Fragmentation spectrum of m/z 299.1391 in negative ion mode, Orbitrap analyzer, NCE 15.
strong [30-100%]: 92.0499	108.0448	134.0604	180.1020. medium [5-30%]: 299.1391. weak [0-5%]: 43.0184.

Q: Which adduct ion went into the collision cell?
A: [M-H]-
Q: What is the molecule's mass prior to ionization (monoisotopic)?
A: 300.1474
Q: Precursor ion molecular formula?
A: C17H19N2O3-
Q: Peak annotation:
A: 180.1020 C10H14NO2-; 134.0604 C8H8NO-; 108.0448 C6H6NO-; 92.0499 C6H6N-; 43.0184 C2H3O-
Q: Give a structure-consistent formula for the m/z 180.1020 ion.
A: C10H14NO2-
Q: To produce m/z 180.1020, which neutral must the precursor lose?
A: C7H5NO
Q: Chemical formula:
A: C17H20N2O3
Q: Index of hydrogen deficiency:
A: 9
Q: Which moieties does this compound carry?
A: urea, benzene ring
Q: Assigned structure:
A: CCOCCOc1ccccc1NC(=O)Nc1ccccc1
